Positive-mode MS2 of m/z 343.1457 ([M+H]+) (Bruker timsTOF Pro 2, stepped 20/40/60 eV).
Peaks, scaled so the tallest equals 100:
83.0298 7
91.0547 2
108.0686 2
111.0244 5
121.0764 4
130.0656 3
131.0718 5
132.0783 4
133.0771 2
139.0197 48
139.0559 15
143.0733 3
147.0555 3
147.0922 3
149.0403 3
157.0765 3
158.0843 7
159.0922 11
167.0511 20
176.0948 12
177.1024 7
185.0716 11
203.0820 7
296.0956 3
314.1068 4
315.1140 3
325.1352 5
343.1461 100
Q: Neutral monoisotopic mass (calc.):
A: 342.1380
Q: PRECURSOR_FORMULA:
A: C19H20FN2O3+
Q: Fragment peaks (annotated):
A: 203.0820 C11H11N2O2+; 177.1024 C10H13N2O+; 176.0948 C10H12N2O+; 167.0511 C9H8FO2+; 159.0922 C10H11N2+; 158.0843 C10H10N2+; 139.0559 C8H8FO+; 139.0197 C7H4FO2+
Q: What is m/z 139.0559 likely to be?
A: C8H8FO+
Q: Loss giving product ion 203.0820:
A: C8H9FO
Q: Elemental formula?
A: C19H19FN2O3
Q: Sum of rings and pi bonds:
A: 11
Q: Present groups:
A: amide; lactam; benzene ring; aryl fluoride
Q: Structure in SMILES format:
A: CCOc1c(F)cccc1C(=O)Nc1ccc2c(c1)CCCC(=O)N2
Q: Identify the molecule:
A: 2-ethoxy-3-fluoro-N-(2-oxo-2,3,4,5-tetrahydro-1H-1-benzazepin-7-yl)benzamide
